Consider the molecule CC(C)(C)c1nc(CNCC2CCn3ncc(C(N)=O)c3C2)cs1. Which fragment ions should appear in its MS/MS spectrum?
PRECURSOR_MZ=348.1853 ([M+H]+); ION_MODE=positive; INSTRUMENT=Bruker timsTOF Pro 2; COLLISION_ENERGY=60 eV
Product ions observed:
above 30% of base peak: 98.0061 [C4H4NS+],70.9952 | 5-30%: 161.0715 [C9H9N2O+],154.0680 [C8H12NS+],112.0214 [C5H6NS+] | below 5%: 155.0757 [C8H13NS+],133.0768 [C8H9N2+]
